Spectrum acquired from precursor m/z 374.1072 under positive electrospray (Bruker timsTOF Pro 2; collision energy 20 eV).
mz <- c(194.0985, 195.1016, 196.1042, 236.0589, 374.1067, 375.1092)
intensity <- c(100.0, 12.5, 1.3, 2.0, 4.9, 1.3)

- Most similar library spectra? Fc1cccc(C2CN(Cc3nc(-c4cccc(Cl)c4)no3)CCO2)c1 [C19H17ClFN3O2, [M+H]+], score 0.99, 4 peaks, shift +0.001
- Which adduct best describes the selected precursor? [M+H]+
- Mass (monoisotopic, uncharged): 373.0993
- Possible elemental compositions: C15H18F2N3O4P (-1.0 ppm), C19H17ClFN3O2 (+1.6 ppm), C17H21F2NO2S2 (+4.7 ppm), C16H23NO5S2 (-4.9 ppm), C11H14F2N9O2P (+6.2 ppm); 117 CHNOPSFCl formulas within 10 ppm
- Which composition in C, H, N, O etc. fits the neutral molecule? C19H17ClFN3O2
- Product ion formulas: 194.0985 C11H13FNO+
- If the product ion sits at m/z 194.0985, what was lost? C8H5ClN2O
- Canonical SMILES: Fc1ccccc1C1CN(Cc2nc(-c3cccc(Cl)c3)no2)CCO1
